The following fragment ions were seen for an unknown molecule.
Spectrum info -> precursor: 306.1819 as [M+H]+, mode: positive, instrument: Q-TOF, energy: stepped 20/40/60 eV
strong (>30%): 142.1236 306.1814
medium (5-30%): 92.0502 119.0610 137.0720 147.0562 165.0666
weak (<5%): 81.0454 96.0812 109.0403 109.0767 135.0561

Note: [M+H]+ assumed; M = 306.1819 - 1.0073 = 305.1746 Da.
Candidate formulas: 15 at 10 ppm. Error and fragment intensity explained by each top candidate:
C9H23N9OS 0.0 ppm, 56%
C16H23N3O3 +2.2 ppm, 100%
C10H24N7O2P +5.6 ppm, 56%
best_formula=C16H23N3O3 ppm_error=+2.2 rdbe=7
Interpreting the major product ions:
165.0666 C8H9N2O2+, loss of C8H15NO
147.0562 C8H7N2O+, loss of C8H17NO2
142.1236 C8H16NO+, loss of C8H8N2O2
119.0610 C7H7N2+, loss of C9H17NO3
92.0502 C6H6N+, loss of C10H18N2O3
For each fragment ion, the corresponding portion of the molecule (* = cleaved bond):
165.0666 *C(=O)c1c[nH]nc1C1CCOC1
142.1236 *N1CCC2OCCCC2C1
These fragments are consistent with 4-{octahydro-2H-pyrano[3,2-c]pyridine-6-carbonyl}-3-(oxolan-3-yl)-1H-pyrazole, C16H23N3O3 (O=C(c1c[nH]nc1C1CCOC1)N1CCC2OCCCC2C1).
Mirror-image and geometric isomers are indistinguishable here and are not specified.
